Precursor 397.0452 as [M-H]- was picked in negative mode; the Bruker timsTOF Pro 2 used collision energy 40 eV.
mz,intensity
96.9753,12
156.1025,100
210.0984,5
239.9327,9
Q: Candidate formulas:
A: C17H19ClN2O3S2 (-0.2 ppm), C10H19FO13S (-1.4 ppm), C18H7ClN10 (-4.8 ppm), C15H10N8O4S (-5.3 ppm), C20H10ClF3N4 (-5.4 ppm); 253 CHNOPSFCl formulas within 10 ppm
Q: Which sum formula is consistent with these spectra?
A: C17H19ClN2O3S2
Q: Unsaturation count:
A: 9
Q: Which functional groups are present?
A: carboxylic acid, amide, piperidine, thiophene, thiazole, aryl chloride
Q: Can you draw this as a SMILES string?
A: O=C(O)CCC1CCCN(C(=O)Cc2csc(-c3ccc(Cl)s3)n2)C1
Q: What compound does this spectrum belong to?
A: 3-(1-{2-[2-(5-chlorothiophen-2-yl)-1,3-thiazol-4-yl]acetyl}piperidin-3-yl)propanoic acid
